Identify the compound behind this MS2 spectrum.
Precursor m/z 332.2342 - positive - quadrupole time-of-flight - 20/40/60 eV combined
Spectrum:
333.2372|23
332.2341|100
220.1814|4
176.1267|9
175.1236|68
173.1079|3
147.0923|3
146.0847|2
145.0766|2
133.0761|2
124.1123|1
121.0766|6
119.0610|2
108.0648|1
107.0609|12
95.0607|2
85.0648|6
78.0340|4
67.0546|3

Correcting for [M+H]+, the parent compound comes out at 332.2342 - 1.0073 = 331.2269 Da.
Candidate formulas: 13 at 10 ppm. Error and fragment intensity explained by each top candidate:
C12H29N9S +0.8 ppm, 19%
C19H29N3O2 +2.9 ppm, 78%
C12H26FN9O +7.5 ppm, 32%
C14H27F2N7 -8.1 ppm, 22%
We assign C19H29N3O2, which fits the MS/MS peaks best (+2.9 ppm; RDBE = 7).
Diagnostic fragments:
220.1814 C13H22N3+, loss of C6H8O2
175.1236 C11H15N2+, loss of C8H15NO2
147.0923 C9H11N2+, loss of C10H19NO2
121.0766 C7H9N2+, loss of C12H21NO2
107.0609 C6H7N2+, loss of C13H23NO2
85.0648 C5H9O+, loss of C14H21N3O
78.0340 C5H4N+, loss of C14H26N2O2
67.0546 C5H7+, loss of C14H23N3O2
Bond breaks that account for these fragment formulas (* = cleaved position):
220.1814 *N(CC)CC1CCN(c2ccccn2)CC1
175.1236 *CC1CCN(c2ccccn2)CC1
147.0923 *CCN(CC*)c1ccccn1
85.0648 *C1CCOCC1
Structure: C1CC(CN(CC)C(=O)C2CCOCC2)CCN1c1ccccn1 (C19H29N3O2).
